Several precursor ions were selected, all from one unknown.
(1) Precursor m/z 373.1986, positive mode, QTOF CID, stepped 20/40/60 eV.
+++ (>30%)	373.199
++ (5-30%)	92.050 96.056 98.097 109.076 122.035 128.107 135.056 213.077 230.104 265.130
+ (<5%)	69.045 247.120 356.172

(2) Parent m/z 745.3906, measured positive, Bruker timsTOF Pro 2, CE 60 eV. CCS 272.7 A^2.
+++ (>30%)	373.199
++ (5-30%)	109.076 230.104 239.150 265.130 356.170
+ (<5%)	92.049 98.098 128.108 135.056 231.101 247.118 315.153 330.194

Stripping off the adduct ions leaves 372.1913 from 373.1986 as [M+H]+, 372.1917 from 745.3906 as [2M+H]+.
formula: C18H24N6O3
fragments: from the [2M+H]+ precursor, 373.199 C18H25N6O3+; 265.130 C12H17N4O3+; 239.150 C11H19N4O2+; 230.104 C11H12N5O+; 109.076 C6H9N2+
smiles: CC1CN(C(=O)Cn2cc(NC(=O)NCc3cccnc3)cn2)CC(C)O1
